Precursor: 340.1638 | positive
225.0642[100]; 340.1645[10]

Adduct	[M+H]+
Candidate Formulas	C12H18FN9O2 (-0.7 ppm), C17H20F3N3O (+2.0 ppm), C15H17N9O (+2.7 ppm), C17H23F2N3S (-4.6 ppm), C11H22F5N3O3 (-4.7 ppm); 42 CHNOPSFCl formulas within 10 ppm
Formula	C17H20F3N3O
Smiles	OC1CCC(NCc2ccc(-n3ccc(C(F)(F)F)n3)cc2)CC1
Name	4-[({4-[3-(trifluoromethyl)-1H-pyrazol-1-yl]phenyl}methyl)amino]cyclohexan-1-ol
Instrument	Bruker timsTOF Pro 2
Collision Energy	20 eV
Ccs	190.6
